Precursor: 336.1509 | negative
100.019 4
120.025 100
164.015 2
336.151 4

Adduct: [M-H]-
Formula: C20H20FN3O
Smiles: CC1CCCCN1c1ccc(NC(=O)c2ccc(C#N)cc2F)cc1
Instrument: Orbitrap ID-X
Collision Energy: 30% (normalized)
